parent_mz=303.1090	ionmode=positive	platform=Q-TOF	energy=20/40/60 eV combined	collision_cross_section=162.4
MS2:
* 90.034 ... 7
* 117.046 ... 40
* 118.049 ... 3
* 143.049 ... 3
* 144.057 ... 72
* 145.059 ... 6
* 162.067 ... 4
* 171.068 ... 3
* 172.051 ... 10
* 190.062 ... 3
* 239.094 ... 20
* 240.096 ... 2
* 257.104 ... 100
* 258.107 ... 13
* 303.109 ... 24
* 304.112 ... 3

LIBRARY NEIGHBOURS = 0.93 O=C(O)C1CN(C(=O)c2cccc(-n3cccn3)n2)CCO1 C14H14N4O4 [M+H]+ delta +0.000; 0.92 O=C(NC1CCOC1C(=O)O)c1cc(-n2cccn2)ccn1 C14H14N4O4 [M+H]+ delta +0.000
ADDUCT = [M+H]+
CANDIDATE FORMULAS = C14H14N4O4 (+0.7 ppm), C14H22O3S2 (+2.3 ppm), C13H25Cl2FS (-6.9 ppm); 46 CHNOPSFCl formulas within 10 ppm
FORMULA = C14H14N4O4
FRAGMENTS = 257.104 C13H13N4O2+; 239.094 C13H11N4O+; 172.051 C9H6N3O+; 144.057 C8H6N3+; 117.046 C7H5N2+; 90.034 C6H4N+
NEUTRAL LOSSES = CH2O2 (formic acid (or H2O + CO)) to 257.104
GROUPS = carboxylic acid, amide, pyridine, pyrazole
SMILES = O=C(NC1CCOC1C(=O)O)c1cccc(-n2cccn2)n1
